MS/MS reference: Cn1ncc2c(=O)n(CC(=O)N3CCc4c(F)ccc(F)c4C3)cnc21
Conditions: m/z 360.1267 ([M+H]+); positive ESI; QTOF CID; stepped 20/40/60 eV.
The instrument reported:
[108.056, 3]; [133.051, 47] = C6H5N4+; [134.036, 8]; [135.066, 3] = C6H7N4+; [136.050, 4]; [151.064, 3]; [153.038, 2] = C8H5F2N+; [163.062, 61] = C7H7N4O+; [165.076, 6] = C7H9N4O+; [166.047, 3] = C9H6F2N+; [168.062, 11] = C9H8F2N+; [182.079, 7] = C10H10F2N+; [191.057, 8] = C8H7N4O2+; [210.075, 2] = C11H10F2NO+; [360.127, 100] = C17H16F2N5O2+
Ion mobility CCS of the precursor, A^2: 188.5
